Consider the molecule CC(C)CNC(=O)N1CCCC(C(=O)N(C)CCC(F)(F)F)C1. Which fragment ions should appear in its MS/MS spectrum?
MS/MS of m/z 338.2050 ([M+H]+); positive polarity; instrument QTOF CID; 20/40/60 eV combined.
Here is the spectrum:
          Peak    Product m/z      Rel. Int.     assignment
===========================================================
             1        84.0811             58        C5H10N+
             2        90.0354             84
             3       110.0604             13        C6H8NO+
             4       112.0762             23       C6H10NO+
             5       128.0686              8       C4H9F3N+
             6       140.0685             15       C5H9F3N+
             7       154.0481             63      C5H7F3NO+
             8       211.1449             50    C11H19N2O2+
             9       237.1213             14   C10H16F3N2O+
            10       239.1370             42   C10H18F3N2O+
            11       265.1167            100  C11H16F3N2O2+
            12       338.2059             86  C15H27F3N3O2+
